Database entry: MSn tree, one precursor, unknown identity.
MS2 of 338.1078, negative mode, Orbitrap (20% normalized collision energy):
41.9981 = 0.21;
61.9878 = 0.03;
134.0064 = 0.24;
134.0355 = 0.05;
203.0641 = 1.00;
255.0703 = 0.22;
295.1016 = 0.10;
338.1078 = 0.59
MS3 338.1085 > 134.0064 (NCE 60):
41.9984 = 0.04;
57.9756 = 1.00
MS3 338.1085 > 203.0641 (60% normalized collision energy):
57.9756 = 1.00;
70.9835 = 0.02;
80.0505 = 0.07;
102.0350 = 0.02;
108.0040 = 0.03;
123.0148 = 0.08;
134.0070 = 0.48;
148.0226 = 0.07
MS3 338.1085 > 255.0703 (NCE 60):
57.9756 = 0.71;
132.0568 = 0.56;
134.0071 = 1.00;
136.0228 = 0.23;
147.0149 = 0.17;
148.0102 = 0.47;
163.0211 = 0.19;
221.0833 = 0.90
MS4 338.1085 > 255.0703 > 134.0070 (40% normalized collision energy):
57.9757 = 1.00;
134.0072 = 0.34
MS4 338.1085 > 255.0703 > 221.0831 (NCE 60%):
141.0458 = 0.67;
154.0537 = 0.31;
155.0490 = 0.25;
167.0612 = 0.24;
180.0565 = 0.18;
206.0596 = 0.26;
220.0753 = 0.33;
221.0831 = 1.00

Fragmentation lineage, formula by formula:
C17H16N5OS- -(C10H12N4O)-> C7H4NS-
C17H16N5OS- -(C6H5N3O)-> C11H11N2S-
Note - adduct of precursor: [M-H]-. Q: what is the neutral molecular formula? C17H17N5OS. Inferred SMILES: Cc1ncc(NC(=O)N(Cc2nc3ccccc3s2)C2CC2)cn1.
